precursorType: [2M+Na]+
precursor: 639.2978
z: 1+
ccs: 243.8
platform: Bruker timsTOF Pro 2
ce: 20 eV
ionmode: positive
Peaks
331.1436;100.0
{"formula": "C16H21FN2O3"}
